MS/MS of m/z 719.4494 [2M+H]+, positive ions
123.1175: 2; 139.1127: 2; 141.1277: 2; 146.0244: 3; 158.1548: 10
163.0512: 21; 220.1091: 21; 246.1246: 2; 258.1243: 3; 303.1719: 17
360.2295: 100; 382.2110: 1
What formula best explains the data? C20H29N3O3
Index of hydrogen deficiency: 8
What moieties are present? amide; urea; benzene ring
Assigned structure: CC(C)CC1CC(NC(=O)Nc2cccc(C(=O)NC3CC3)c2)CCO1
Name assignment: N-cyclopropyl-3-({[2-(2-methylpropyl)oxan-4-yl]carbamoyl}amino)benzamide
Which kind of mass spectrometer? Bruker timsTOF Pro 2
Collision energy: 20/40/60 eV combined
CCS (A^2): 273.5
